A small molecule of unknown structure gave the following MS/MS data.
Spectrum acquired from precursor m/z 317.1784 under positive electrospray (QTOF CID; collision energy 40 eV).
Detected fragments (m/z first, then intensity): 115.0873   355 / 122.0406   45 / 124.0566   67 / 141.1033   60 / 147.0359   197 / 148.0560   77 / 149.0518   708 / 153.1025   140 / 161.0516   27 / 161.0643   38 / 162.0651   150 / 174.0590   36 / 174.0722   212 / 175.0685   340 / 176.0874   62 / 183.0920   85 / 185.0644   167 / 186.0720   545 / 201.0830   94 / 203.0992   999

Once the [M+H]+ adduct is accounted for, M = 317.1784 - 1.0073 = 316.1711 Da.
Candidates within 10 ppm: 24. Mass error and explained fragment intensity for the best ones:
C16H28O4S +0.9 ppm, 28%
C17H21FN4O +3.7 ppm, 97%
C9H25FN6O3S +5.8 ppm, 54%
C10H18F2N10 +8.6 ppm, 78%
C12H24N6O2S +9.4 ppm, 89%
Under C17H21FN4O, m/z 175.0685 reads as C10H8FN2+; under C12H24N6O2S it has no valid formula.
The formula C17H21FN4O best accounts for the observed fragments, at +3.7 ppm and RDBE 9.
Reading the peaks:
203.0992 C12H12FN2+, loss of C5H10N2O
186.0720 C12H9FN+, loss of C5H13N3O
175.0685 C10H8FN2+, loss of C7H14N2O
149.0518 C8H6FN2+, loss of C9H16N2O
115.0873 C5H11N2O+, loss of C12H11FN2
Fragment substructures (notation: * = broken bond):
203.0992 *C1CCN(c2cccc(F)c2C#N)CC1
115.0873 *N1CCN(CC)C1=O
We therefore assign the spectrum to C1CN(CC)C(=O)N1C1CCN(c2cccc(F)c2C#N)CC1, a compound of formula C17H21FN4O.
